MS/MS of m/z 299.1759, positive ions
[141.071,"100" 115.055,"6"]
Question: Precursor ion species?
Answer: [M+H]+
Question: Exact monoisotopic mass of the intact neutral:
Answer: 298.1681
Question: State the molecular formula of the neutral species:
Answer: C18H22N2O2
Question: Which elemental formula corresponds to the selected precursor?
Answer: C18H23N2O2+
Question: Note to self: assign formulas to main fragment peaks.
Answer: 141.071 C11H9+
Question: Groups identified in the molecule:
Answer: amide, methoxy, tertiary amine, benzene ring, pyrrolidine
Question: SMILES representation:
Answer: COCC1(C(N)=O)CCCN1Cc1ccc2ccccc2c1
Question: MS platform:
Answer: Bruker timsTOF Pro 2
Question: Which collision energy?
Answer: 40 eV
Question: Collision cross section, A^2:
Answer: 172.4
